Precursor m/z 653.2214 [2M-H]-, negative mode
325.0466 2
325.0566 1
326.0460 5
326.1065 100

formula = C15H21NO5S
fragments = 326.1065 C15H20NO5S-
instrument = Bruker timsTOF Pro 2
collision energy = 20 eV
ccs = 237.6
